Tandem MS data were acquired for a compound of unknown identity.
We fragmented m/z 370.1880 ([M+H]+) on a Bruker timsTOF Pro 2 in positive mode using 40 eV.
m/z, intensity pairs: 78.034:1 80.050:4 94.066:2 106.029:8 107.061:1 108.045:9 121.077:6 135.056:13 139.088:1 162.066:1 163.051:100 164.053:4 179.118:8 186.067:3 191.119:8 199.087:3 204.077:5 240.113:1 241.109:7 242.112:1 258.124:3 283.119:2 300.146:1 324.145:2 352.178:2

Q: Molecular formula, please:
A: C19H23N5O3
Q: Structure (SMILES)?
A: CNC(=O)c1ccc(C(=O)N2CCC3CCC32c2nnc(C(C)C)o2)cn1
